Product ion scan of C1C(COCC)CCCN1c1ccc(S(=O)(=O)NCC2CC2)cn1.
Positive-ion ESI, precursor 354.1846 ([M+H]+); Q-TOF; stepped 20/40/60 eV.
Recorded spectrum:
intense, over 30%: [254.097 354.187]
moderate, 5 to 30%: [120.069 186.034 200.050 308.144]
faint, up to 5%: [174.116 212.050 226.066 240.081]
